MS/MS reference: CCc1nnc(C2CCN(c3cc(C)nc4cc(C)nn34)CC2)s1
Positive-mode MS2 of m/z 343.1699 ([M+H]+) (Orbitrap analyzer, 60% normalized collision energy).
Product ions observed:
175.098/1.00 181.079/0.80 229.145/0.38 256.156/0.36 82.065/0.33 343.171/0.25 188.118/0.24 99.013/0.20
148.087/0.20 243.161/0.12 141.048/0.12 107.060/0.12 160.087/0.12 215.129/0.11 155.063/0.11 302.145/0.10
